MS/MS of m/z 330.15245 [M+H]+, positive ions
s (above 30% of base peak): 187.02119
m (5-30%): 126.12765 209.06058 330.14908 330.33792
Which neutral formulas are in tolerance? C17H17F2N5 (-0.1 ppm), C19H23NO2S (+0.7 ppm), C9H21F2N7O2S (+1.9 ppm), C10H24ClN5O5 (-4.3 ppm); 20 CHNOPSFCl formulas within 5 ppm
Elemental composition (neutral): C19H23NO2S
Give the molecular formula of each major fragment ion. 187.02119 C11H7OS+, 126.12765 C8H16N+
functional_groups: amide; alcohol; benzene ring; thiophene
Tentative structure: O=C(NCC(O)C1CCCCC1)c1ccc(-c2ccsc2)cc1
Q: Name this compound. N-(2-cyclohexyl-2-hydroxyethyl)-4-(thiophen-3-yl)benzamide
Instrument: Orbitrap ID-X
Collision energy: NCE 30%
